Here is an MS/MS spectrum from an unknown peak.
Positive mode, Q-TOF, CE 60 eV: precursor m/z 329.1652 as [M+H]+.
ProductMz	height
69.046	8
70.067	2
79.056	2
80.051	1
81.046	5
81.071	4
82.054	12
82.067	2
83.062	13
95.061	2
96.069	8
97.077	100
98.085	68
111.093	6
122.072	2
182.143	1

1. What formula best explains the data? C14H24N4O3S
2. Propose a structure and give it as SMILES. C1CCOC1CCS(=O)(=O)N1CCN(C)C(c2ncc[nH]2)C1
3. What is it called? 2-(1H-imidazol-2-yl)-1-methyl-4-[2-(oxolan-2-yl)ethanesulfonyl]piperazine
